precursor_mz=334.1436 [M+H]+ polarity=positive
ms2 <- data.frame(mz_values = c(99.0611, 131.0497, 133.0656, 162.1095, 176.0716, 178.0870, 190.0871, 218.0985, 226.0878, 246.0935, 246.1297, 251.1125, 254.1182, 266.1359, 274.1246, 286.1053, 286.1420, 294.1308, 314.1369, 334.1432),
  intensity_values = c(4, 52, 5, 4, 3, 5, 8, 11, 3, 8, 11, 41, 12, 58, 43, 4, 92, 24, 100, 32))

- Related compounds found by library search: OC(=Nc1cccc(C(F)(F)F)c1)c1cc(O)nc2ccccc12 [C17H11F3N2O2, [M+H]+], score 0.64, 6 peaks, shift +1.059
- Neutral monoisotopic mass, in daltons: 333.1352
- Possible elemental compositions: C16H19F4NO2 (+3.4 ppm), C10H22ClF2N5O3 (-4.8 ppm), C14H24FN3OS2 (+5.5 ppm); 53 CHNOPSFCl formulas within 10 ppm
- Composition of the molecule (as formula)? C16H19F4NO2
- Molecular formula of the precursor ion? C16H20F4NO2+
- Suggested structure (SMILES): CCOc1ccccc1C(F)(F)C(=O)NCC1CCC(F)(F)C1
- Which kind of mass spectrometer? Bruker timsTOF Pro 2
- Energy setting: 20 eV
- CCS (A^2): 169.3
